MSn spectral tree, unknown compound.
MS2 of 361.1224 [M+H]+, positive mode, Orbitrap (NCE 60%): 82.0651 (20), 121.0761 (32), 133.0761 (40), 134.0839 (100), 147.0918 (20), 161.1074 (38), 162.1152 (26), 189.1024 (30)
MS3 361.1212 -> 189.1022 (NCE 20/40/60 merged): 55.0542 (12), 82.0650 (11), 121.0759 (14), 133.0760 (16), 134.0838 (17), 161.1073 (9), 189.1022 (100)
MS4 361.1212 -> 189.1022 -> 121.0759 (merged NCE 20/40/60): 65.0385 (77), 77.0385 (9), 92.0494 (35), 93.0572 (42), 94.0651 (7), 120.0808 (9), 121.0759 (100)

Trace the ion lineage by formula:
C18H21N2O4S+ -(C7H8O3S)-> C11H13N2O+ -(C4H4O)-> C7H9N2+
1. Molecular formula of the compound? C18H20N2O4S
2. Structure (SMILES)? COc1ccc(S(=O)(=O)Nc2cccc(N3CCCCC3=O)c2)cc1
